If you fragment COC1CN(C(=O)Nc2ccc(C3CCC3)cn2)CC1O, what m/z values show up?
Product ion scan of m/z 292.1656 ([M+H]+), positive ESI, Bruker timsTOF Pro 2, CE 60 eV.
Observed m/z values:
68.050  19, 77.039  15, 78.034  19, 86.060  4, 100.039  5, 104.050  91, 147.056  100, 175.087  3
CCS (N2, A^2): 174.2
